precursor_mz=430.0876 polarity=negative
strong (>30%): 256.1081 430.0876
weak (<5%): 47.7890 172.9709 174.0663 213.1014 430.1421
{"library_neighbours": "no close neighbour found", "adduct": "[M-H]-", "formula": "C19H22BrN5O2", "precursor_ion": "C19H21BrN5O2-", "smiles": "c1(Br)c(C)nn(C)c1C(=O)NN=C(C)c1cccc(NC(=O)C2CCC2)c1", "name": "N-(3-{N-[(4-bromo-1,3-dimethyl-1H-pyrazol-5-yl)carbonyl]ethanehydrazonoyl}phenyl)cyclobutanecarboxamide", "instrument": "Orbitrap ID-X", "collision_energy": "NCE 20"}
